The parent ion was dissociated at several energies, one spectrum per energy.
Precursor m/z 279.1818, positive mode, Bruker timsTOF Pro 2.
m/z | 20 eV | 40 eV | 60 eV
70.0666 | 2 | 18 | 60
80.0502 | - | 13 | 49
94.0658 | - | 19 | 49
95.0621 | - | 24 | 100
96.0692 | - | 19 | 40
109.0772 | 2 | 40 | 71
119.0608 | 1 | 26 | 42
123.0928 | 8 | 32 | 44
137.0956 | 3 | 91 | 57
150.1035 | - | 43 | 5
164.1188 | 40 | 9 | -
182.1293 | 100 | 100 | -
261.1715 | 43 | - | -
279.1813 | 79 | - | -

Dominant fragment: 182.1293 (C9H16N3O+) at low energy, 95.0621 (C5H7N2+) at high energy.
adduct	[M+H]+
fragments	261.1715 C14H21N4O+, 182.1293 C9H16N3O+, 164.1188 C9H14N3+, 150.1035 C8H12N3+, 123.0928 C7H11N2+, 119.0608 C7H7N2+, 109.0772 C6H9N2+, 95.0621 C5H7N2+
formula	C14H22N4O2
smiles	Cn1cc(C2(C)CN(C(=O)CNC3CC3)CCO2)cn1
name	2-(cyclopropylamino)-1-[2-methyl-2-(1-methyl-1H-pyrazol-4-yl)morpholin-4-yl]ethan-1-one
